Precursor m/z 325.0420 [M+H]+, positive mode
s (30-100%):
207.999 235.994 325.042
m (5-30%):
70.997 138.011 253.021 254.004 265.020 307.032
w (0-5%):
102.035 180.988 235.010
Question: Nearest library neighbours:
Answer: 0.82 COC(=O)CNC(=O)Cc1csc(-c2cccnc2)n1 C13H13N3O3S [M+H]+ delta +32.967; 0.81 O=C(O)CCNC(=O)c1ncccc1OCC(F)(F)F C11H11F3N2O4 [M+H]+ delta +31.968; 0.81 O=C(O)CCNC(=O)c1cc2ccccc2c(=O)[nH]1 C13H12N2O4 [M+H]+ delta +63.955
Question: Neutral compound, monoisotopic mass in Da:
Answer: 324.0335
Question: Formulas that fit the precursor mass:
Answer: C14H13ClN2O3S (+3.6 ppm), C11H17Cl2F3OS (+5.5 ppm), C10H17ClF3O2PS (+6.1 ppm), C10H17N2O4PS2 (-6.2 ppm), C7H9F5N4O3S (+9.8 ppm); 114 CHNOPSFCl formulas within 10 ppm
Question: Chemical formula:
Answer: C14H13ClN2O3S
Question: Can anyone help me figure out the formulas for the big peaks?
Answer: 307.032 C14H12ClN2O2S+, 265.020 C12H10ClN2OS+, 253.021 C11H10ClN2OS+, 235.994 C11H7ClNOS+, 207.999 C10H7ClNS+
Question: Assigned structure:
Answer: O=C(O)CCNC(=O)Cc1csc(-c2ccccc2Cl)n1
Question: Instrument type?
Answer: Bruker timsTOF Pro 2
Question: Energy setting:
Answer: 20/40/60 eV combined
Question: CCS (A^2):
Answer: 173.7
